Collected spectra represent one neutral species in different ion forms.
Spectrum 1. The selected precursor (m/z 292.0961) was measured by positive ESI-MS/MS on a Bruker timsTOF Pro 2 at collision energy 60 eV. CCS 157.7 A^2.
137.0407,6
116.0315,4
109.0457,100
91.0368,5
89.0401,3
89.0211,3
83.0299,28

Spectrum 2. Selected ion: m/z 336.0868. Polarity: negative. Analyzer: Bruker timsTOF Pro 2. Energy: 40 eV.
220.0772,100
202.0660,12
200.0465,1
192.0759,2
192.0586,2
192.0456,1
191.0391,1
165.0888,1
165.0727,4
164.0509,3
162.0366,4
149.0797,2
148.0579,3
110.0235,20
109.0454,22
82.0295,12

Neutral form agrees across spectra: 291.0888 from 292.0961 as [M+H]+, 291.0886 from 336.0868 as [M+HCOO]-.
1. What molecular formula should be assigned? C13H13F4NO2
2. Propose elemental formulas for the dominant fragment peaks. from the [M+H]+ precursor, 109.0457 C4H7F2O+, 91.0368 C4H5F2+, 89.0211 C4H3F2+
3. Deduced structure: Cc1ccc(F)cc1C(=O)N1CCC(O)(C(F)(F)F)C1
